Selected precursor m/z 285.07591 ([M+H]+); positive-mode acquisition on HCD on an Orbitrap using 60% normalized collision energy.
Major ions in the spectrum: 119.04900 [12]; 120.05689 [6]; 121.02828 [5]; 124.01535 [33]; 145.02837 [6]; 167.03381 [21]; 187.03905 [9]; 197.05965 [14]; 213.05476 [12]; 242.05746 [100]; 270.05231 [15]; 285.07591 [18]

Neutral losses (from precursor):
CH3 (a methyl radical) to 270.05231
Candidate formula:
C16H12O5
Give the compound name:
Genkwanin
Proposed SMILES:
COc1cc(O)c2c(=O)cc(-c3ccc(O)cc3)oc2c1
Which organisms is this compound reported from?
Salvia rosmarinus, Daphne genkwa, Salvia yosgadensis, Salvia stenophylla and 88 more
